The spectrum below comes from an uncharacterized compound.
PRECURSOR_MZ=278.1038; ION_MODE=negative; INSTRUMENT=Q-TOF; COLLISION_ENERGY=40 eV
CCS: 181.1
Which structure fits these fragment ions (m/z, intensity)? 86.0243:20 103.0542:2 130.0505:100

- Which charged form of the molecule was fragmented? [M-H]-
- Fragmentation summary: 130.0505 C5H8NO3-, 86.0243 C3H4NO2-
- Peak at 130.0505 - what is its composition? C5H8NO3-
- Product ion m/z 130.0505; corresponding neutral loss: C9H8O2
- What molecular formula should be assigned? C14H17NO5
- Degree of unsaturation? 7
- Substructure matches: carboxylic acid; amide; benzene ring
- Best-matching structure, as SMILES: O=C(NC(CC(=O)O)c1ccccc1)C1COCCO1
